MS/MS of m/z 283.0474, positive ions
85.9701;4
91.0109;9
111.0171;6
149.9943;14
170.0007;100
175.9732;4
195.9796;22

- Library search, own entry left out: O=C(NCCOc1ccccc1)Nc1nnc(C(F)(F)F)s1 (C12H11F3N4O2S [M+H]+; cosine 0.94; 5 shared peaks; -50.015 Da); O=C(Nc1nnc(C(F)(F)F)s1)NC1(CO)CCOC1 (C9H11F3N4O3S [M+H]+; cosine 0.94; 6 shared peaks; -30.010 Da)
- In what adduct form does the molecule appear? [M+H]+
- exact_mass_neutral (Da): 282.0398
- Formulas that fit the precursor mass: C8H9F3N4O2S (+1.0 ppm), C11H11N2O5P (-1.5 ppm), C15H10ClF3 (-7.8 ppm), C10H7F5N2O2 (-9.4 ppm); 52 CHNOPSFCl formulas within 10 ppm
- Formula: C8H9F3N4O2S
- What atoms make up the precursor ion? C8H10F3N4O2S+
- What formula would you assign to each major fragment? 195.9796 C4HF3N3OS+
- Exam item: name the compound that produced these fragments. 3-[(1s,3s)-3-hydroxycyclobutyl]-1-[5-(trifluoromethyl)-1,3,4-thiadiazol-2-yl]urea
- Predicted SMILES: O=C(Nc1nnc(C(F)(F)F)s1)NC1CC(O)C1
- Which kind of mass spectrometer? Bruker timsTOF Pro 2
- Which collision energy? 40 eV
- CCS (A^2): 153.7
